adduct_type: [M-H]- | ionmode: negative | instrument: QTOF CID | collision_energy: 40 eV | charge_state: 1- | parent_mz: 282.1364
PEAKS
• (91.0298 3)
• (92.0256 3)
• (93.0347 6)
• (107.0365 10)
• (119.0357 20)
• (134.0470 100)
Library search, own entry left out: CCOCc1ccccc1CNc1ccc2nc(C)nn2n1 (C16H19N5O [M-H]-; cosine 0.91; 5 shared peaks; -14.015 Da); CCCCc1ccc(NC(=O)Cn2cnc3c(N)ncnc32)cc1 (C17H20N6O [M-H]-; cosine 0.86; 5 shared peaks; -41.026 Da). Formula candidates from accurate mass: C15H17N5O (+1.3 ppm), C13H22N3O2P (-4.5 ppm), C14H22ClN3O (-5.2 ppm), C14H21NO5 (+6.0 ppm); 17 CHNOPSFCl formulas within 10 ppm. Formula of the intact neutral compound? C15H17N5O. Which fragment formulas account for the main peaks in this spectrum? 134.0470 C5H4N5-; 119.0357 C5H3N4-; 93.0347 C6H5O-. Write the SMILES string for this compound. CC(C)Oc1ccccc1CNc1ccc2nncn2n1.
